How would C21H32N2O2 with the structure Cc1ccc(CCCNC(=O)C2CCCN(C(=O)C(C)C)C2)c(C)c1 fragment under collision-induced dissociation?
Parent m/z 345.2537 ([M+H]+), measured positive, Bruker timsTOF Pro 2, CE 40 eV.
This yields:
84.081 100 <C5H10N+>;
112.076 93 <C6H10NO+>;
119.086 50 <C9H11+>;
164.144 43 <C11H18N+>;
275.212 31 <C17H27N2O+>;
257.202 19 <C17H25N2+>;
147.117 18 <C11H15+>;
246.186 18 <C16H24NO+>;
154.123 14 <C9H16NO+>;
258.199 8;
236.063 3;
182.117 3 <C10H16NO2+>;
327.243 3 <C21H31N2O+>;
100.076 3 <C5H10NO+>;
145.102 2 <C11H13+>
